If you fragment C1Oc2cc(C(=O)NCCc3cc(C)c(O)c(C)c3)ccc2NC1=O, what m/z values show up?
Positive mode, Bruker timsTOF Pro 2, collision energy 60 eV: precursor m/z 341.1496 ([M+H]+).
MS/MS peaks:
{"mz_values": [77.039, 91.054, 92.050, 105.070, 106.029, 116.064, 148.041, 176.034], "intensity_values": [32, 60, 43, 58, 60, 36, 100, 58]}
Ion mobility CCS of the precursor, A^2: 183.2
